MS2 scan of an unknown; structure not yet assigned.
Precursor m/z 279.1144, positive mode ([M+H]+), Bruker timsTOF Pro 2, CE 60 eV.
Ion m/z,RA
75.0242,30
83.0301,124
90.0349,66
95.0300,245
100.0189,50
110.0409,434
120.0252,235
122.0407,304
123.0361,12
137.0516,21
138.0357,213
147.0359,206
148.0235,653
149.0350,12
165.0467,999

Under [M+H]+, neutral M equals 279.1144 - 1.0073 = 278.1071 Da.
Mass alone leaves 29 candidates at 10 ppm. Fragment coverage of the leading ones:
C14H15FN2O3 +1.6 ppm, 82%
C7H12F2N8O2 +7.2 ppm, 74%
C9H18N4O4S +8.1 ppm, 73%
Top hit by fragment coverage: C14H15FN2O3 [+1.6 ppm, RDBE 8]
With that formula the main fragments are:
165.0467 C8H6FN2O+, loss of C6H10O2
147.0359 C8H4FN2+, loss of C6H12O3
Matched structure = 6-fluoro-3-[(3-hydroxyoxan-3-yl)methyl]-3,4-dihydroquinazolin-4-one, C14H15FN2O3, O=c1c2cc(F)ccc2ncn1CC1(O)CCCOC1
